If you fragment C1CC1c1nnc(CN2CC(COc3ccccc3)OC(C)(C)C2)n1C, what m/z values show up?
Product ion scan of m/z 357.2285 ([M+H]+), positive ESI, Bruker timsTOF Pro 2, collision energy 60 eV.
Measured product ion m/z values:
strong (>30%): 98.060 98.097 84.081
medium (5-30%): 124.087 77.039 91.055 107.049 70.065 105.070 140.107 82.065 126.092
